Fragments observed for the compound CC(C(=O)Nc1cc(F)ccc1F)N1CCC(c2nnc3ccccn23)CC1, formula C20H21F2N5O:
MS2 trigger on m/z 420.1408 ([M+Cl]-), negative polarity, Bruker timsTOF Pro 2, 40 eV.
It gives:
MID [5-30%]: [125.029,126.035,128.031,158.072,160.088,164.053,191.062,201.116,239.131]
HIGH [30-100%]: [136.020,364.157,384.162]
